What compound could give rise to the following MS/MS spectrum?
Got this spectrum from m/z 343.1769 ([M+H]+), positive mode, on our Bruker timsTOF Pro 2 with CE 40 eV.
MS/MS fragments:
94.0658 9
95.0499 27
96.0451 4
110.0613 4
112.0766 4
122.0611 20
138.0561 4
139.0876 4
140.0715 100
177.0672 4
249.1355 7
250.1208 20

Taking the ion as [M+H]+, the neutral mass is 343.1769 - 1.0073 = 342.1696 Da.
Within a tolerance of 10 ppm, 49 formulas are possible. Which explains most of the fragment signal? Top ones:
C11H22N10OS -0.7 ppm, 100%
C18H22N4O3 +1.3 ppm, 100%
C15H23FN4O4 -2.1 ppm, 100%
Parsimony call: C18H22N4O3 (+1.3 ppm, RDBE 10) beats C11H22N10OS, which covers the fragments equally but needs more heteroatom kinds.
Proposed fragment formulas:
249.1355 C12H17N4O2+, loss of C6H6O
177.0672 C9H9N2O2+, loss of C9H14N2O
122.0611 C7H8NO+, loss of C11H15N3O2
112.0766 C6H10NO+, loss of C12H13N3O2
110.0613 C6H8NO+, loss of C12H15N3O2
95.0499 C6H7O+, loss of C12H16N4O2
94.0658 C6H8N+, loss of C12H15N3O3
The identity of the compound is O=C(C=C1CCC1)N1CC(N2CC(c3nc(C4CC4)no3)CC2=O)C1, formula C18H22N4O3.
